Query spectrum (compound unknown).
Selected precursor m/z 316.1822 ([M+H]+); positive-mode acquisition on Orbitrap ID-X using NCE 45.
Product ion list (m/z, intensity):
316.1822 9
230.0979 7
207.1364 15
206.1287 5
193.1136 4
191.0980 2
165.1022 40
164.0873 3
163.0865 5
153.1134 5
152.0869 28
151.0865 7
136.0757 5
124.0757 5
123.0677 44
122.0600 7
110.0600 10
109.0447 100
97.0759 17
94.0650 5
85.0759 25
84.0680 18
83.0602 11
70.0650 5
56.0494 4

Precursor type [M+H]+; M(neutral) = 316.1822 - 1.0073 = 315.1749 Da.
Formula: C18H22FN3O, +0.7 ppm, RDBE 9 (one of 10 candidates at 5 ppm).
Explained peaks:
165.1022 C9H13N2O+, loss of C9H10FN
152.0869 C9H11FN+, loss of C9H12N2O
123.0677 C7H9NO+, loss of C11H14FN2
109.0447 C7H6F+, loss of C11H17N3O; fluorobenzyl
85.0759 C4H9N2+, loss of C14H14FNO
Pretty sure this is Cn1ccc(CN2CCN(Cc3cccc(F)c3)CC2)cc1=O - formula checks out as C18H22FN3O.
